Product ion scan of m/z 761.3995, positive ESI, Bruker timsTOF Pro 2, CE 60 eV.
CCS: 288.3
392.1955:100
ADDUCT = [2M+Na]+
FORMULA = C21H27N3O3
FRAGMENTS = 392.1955 C21H27N3NaO3+
